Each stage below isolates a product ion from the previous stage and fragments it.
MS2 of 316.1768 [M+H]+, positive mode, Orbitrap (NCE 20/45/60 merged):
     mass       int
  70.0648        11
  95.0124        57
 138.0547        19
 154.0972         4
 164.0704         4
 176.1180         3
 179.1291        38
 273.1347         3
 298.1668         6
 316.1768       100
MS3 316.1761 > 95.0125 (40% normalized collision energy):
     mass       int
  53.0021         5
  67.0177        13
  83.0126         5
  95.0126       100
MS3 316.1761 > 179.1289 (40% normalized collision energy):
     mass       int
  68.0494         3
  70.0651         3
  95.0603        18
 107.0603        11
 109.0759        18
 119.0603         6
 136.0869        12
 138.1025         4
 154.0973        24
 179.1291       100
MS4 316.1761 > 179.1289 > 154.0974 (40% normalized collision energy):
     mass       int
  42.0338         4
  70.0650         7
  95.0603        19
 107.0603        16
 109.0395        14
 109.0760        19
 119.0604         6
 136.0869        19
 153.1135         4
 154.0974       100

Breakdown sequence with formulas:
C16H22N5O2+ -(C11H19N5)-> C5H3O2+
C16H22N5O2+ -(C7H7NO2)-> C9H15N4+
{"formula": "C16H21N5O2", "smiles": "Cc1cc(N(C)C)nc(N2CCN(C(=O)c3ccco3)CC2)n1"}
